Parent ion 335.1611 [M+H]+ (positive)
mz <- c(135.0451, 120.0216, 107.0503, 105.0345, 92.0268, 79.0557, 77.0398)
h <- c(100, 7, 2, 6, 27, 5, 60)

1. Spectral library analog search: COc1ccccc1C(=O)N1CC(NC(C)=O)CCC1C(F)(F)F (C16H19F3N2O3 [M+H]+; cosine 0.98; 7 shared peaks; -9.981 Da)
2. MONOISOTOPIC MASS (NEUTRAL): 334.1529
3. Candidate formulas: C17H22N2O5 (+2.8 ppm), C17H23ClN4O (-6.6 ppm), C12H20F2N6O3 (-8.0 ppm), C22H22O3 (-9.2 ppm), C13H24FN4O3P (-9.5 ppm); 46 CHNOPSFCl formulas within 10 ppm
4. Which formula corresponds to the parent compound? C17H22N2O5
5. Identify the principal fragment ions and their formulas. 135.0451 C8H7O2+, 92.0268 C6H4O+, 77.0398 C6H5+
6. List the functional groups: carboxylic acid; amide; methoxy; tertiary amine; benzene ring; piperazine
7. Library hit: 3-[4-(2-methoxybenzoyl)piperazin-1-yl]oxolane-3-carboxylic acid
8. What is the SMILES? COc1ccccc1C(=O)N1CCN(C2(C(=O)O)CCOC2)CC1
9. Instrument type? Bruker timsTOF Pro 2
10. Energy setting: 60 eV
11. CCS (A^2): 176.8
